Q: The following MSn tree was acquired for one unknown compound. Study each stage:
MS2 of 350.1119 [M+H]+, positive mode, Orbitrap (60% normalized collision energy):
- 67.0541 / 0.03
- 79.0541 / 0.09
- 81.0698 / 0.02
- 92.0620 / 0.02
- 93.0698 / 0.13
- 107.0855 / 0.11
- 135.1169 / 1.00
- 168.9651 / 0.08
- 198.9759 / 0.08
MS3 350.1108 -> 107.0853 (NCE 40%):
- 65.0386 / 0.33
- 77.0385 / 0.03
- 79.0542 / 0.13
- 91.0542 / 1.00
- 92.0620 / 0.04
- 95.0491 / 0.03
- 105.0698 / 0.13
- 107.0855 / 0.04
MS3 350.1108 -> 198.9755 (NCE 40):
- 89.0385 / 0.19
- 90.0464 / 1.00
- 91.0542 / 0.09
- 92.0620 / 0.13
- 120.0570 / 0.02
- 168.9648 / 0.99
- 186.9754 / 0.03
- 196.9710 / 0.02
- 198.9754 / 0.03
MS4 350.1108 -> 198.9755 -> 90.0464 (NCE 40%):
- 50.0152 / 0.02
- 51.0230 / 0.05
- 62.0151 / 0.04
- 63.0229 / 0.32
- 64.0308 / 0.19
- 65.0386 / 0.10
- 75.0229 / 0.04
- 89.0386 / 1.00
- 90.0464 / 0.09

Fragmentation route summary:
C18H25BrNO+ -(C10H14BrNO)-> C8H11+
C18H25BrNO+ -(C10H17N)-> C8H8BrO+ -(CH2BrO)-> C7H6+
{"formula": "C18H24BrNO", "smiles": "COc1ccc(Br)cc1CNC12CC3CC(CC(C3)C1)C2", "name": "ABMA"}
